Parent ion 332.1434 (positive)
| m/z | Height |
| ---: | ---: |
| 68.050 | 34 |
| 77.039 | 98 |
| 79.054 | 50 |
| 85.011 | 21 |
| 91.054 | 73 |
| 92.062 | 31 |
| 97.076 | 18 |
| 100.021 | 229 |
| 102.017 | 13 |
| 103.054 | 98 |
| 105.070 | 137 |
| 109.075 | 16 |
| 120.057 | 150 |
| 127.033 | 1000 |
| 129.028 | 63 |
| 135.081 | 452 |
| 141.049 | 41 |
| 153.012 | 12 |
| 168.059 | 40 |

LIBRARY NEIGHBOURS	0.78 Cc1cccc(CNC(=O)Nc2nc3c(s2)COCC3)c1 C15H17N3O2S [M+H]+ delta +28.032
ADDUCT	[M+H]+
CANDIDATE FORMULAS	C14H22FN3O3S (-1.4 ppm), C17H21N3O2S (+2.0 ppm), C14H25ClF3NS (+3.9 ppm), C11H24Cl2FN5O (+5.8 ppm), C10H18FN9OS (+6.7 ppm); 53 CHNOPSFCl formulas within 10 ppm
FORMULA	C17H21N3O2S
FRAGMENTS	135.081 C9H11O+; 127.033 C5H7N2S+; 105.070 C8H9+; 103.054 C8H7+; 77.039 C6H5+
SMILES	COc1cc(CC(=O)Nc2nc3c(s2)CN(C)CC3)ccc1C
NAME	2-(3-methoxy-4-methylphenyl)-N-{5-methyl-4H,5H,6H,7H-[1,3]thiazolo[5,4-c]pyridin-2-yl}acetamide
INSTRUMENT	Bruker timsTOF Pro 2
COLLISION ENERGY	60 eV
CCS	192.2
